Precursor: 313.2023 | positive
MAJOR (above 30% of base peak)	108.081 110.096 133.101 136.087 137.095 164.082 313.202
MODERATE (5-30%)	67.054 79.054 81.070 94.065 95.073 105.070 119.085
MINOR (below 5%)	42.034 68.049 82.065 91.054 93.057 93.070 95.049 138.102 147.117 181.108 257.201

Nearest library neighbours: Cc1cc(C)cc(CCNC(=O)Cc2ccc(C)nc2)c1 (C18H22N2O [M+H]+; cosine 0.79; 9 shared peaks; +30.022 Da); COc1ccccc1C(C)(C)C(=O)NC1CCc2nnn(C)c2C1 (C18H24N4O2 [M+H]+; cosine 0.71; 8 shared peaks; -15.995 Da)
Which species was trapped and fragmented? [M+H]+
What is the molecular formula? C18H24N4O
Can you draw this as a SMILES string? CCc1ccc(CCNC(=O)C2CCCc3nnn(C)c32)cc1
Which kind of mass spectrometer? Orbitrap ID-X
CE: NCE 45%
